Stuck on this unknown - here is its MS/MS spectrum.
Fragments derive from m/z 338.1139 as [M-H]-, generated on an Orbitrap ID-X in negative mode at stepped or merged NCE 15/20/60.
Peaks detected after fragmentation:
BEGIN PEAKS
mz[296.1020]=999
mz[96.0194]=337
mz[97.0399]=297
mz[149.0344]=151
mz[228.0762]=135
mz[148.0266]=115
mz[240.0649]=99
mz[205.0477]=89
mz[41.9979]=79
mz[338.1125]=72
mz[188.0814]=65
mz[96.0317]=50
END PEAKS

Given [M-H]-, one obtains M = 338.1139 + 1.0073 = 339.1212 Da.
Filtering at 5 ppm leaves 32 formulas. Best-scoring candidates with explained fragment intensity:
C13H18ClN7O2 +0.4 ppm, 94%
C12H18N7O3P +0.9 ppm, 98%
C18H17N3O4 -2.2 ppm, 98%
C11H14FN9O3 +2.4 ppm, 98%
C9H19FN7O4P -2.5 ppm, 98%
Tie-break: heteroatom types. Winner C18H17N3O4 (-2.2 ppm, RDBE 12); runner-up C12H18N7O3P needs more element kinds.
Identify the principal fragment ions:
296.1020 C16H14N3O3-, loss of C2H2O
240.0649 C14H10NO3-, loss of C4H6N2O
228.0762 C12H10N3O2-, loss of C6H6O2
205.0477 C9H7N3O3-, loss of C9H9O
149.0344 C7H5N2O2-, loss of C11H11NO2
148.0266 C7H4N2O2-, loss of C11H12NO2
97.0399 C4H5N2O-, loss of C14H11NO3
96.0317 C4H4N2O-, loss of C14H12NO3
41.9979 CNO-, loss of C17H16N2O3; cyanate
Q: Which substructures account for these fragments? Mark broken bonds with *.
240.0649 *C(=O)C(Cc1ccccc1)NC(=O)c1ccco1
228.0762 *NC(Cc1ccccc1)C(=O)Nc1cc(*)on1
149.0344 *CC(*)C(=O)Nc1cc(C)on1
97.0399 *Nc1cc(C)on1
The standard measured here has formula C18H17N3O4 and structure Cc1cc(NC(=O)C(Cc2ccccc2)NC(=O)c2ccco2)no1.
